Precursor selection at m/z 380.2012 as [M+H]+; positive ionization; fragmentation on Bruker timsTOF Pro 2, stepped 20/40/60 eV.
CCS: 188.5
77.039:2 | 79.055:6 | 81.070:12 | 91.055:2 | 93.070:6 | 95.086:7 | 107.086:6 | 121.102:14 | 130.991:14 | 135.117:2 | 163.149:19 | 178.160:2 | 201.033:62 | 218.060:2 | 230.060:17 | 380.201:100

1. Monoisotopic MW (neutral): 379.1930
2. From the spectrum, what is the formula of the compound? C19H29N3O3S
3. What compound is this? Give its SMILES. O=S(=O)(c1cnn(C2CCOC2)c1)N1CCCC1CC1CC2CCC1C2
